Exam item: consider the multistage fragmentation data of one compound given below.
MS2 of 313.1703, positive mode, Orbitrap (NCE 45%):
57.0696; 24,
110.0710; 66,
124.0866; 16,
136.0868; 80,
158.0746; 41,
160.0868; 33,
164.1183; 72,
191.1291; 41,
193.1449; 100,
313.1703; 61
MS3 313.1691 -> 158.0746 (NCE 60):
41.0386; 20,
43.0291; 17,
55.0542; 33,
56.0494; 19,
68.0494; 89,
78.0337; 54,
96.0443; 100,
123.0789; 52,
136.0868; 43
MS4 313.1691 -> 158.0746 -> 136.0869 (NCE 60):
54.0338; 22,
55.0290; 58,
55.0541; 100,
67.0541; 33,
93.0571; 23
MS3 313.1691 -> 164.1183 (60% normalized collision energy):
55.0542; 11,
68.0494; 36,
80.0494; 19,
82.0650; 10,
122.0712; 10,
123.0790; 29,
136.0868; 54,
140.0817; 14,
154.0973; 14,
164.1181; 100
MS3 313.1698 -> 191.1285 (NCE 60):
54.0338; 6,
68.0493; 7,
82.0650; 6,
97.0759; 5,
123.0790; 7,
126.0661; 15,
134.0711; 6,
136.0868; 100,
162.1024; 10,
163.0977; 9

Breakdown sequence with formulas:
C14H25N4O2S+ -(C5H11NO2S)-> C9H14N3+
C14H25N4O2S+ -(C4H10O2S)-> C10H15N4+
adduct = [M+H]+
formula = C14H24N4O2S
smiles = n1nc2n(c1C1CCCN(S(=O)(=O)CC(C)C)C1)CCC2
